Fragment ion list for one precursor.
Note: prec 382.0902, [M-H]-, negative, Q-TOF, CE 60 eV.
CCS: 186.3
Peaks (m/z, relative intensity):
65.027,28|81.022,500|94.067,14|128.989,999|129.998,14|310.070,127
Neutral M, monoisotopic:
383.0973
What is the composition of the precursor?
C16H20N3O4S2-
Precursor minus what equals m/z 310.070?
C3H4O2
What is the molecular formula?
C16H21N3O4S2
Structure, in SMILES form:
CCn1cc(S(=O)(=O)N2CCN(Cc3cccs3)CC2)cc1C(=O)O
